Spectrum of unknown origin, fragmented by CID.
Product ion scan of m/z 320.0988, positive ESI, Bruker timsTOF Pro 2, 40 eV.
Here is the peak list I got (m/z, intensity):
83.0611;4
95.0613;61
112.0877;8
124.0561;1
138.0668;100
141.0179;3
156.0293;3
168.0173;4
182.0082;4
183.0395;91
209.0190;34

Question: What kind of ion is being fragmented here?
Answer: [M+H]+
Question: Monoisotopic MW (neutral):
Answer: 319.0903
Question: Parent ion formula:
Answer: C14H15FN5OS+
Question: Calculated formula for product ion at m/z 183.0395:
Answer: C8H8FN2S+
Question: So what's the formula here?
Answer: C14H14FN5OS
Question: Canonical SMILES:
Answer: Cc1cc2sc(NC(=O)NCc3ccnn3C)nc2cc1F
